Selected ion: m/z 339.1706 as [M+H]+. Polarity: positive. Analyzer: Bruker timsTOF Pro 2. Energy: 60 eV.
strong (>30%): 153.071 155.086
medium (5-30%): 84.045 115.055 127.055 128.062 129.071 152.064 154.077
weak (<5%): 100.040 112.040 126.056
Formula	C20H22N2O3
Smiles	CN(CCc1cccc2ccccc12)C(=O)CCN1C(=O)CCC1=O
